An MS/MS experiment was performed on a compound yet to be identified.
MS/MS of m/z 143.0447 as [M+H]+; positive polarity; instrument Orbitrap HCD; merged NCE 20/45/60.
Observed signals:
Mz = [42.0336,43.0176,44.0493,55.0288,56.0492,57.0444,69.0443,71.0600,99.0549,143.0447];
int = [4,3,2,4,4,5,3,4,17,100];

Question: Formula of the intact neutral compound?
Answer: C5H6N2O3
Question: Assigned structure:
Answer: Cn1c(C(=O)O)c[nH]c1=O
